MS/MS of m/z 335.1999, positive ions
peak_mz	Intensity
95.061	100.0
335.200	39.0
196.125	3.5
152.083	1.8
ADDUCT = [M+H]+
CANDIDATE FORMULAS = C13H24F2N6O2 (-0.8 ppm), C16H23FN6O (+2.7 ppm), C15H31ClN4S (-9.5 ppm); 27 CHNOPSFCl formulas within 10 ppm
FORMULA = C16H23FN6O
FRAGMENTS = 196.125 C10H15FN3+
SMILES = CN(CC1CC(F)CN1Cc1cnn(C)c1)c1nccc(CO)n1
INSTRUMENT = Bruker timsTOF Pro 2
COLLISION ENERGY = 20/40/60 eV combined
CCS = 170.9
